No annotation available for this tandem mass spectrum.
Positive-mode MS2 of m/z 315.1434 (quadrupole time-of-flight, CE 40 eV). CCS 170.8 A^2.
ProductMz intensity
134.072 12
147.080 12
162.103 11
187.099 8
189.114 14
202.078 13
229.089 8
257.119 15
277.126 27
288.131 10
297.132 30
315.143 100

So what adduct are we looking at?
[M+H]+
Precursor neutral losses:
H2O (water) to 297.132
Write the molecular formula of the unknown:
C14H17F3N4O
Identify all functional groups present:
alcohol, aniline nitrogen, nitrile, pyrrolidine, trifluoromethyl
What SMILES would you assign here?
CCc1nnc(N2CCC(O)(C(F)(F)F)C2)c(C#N)c1CC
